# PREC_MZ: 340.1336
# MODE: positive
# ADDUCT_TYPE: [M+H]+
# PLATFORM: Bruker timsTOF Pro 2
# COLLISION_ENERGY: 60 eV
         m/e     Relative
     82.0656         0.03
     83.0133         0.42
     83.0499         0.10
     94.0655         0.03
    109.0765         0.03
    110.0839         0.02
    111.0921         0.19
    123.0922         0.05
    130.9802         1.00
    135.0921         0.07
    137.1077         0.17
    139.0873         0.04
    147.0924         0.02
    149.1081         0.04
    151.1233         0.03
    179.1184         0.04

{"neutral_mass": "339.1253", "precursor_ion": "C15H22N3O4S+", "fragments": "137.1077 C8H13N2+, 135.0921 C8H11N2+, 130.9802 C4H3O3S+, 111.0921 C6H11N2+, 83.0499 C5H7O+", "formula": "C15H21N3O4S", "rdbe": "7", "groups": "sulfonamide; furan; pyrazole", "smiles": "Cc1nn(C)c(C)c1C1OCCC1CNS(=O)(=O)c1ccco1"}
